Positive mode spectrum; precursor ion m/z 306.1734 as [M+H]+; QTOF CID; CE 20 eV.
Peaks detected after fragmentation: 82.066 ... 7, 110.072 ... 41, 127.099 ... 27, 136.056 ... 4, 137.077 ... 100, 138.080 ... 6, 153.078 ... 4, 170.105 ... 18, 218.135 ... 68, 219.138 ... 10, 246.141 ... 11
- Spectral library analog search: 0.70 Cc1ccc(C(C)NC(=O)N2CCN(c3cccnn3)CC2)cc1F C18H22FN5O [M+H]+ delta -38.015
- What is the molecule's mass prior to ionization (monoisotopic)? 305.1652
- Which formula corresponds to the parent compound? C15H20FN5O
- Determine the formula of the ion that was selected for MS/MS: C15H21FN5O+
- What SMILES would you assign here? Cc1cc(F)ccc1C(C)n1cc(C(C)(C)NC(N)=O)nn1
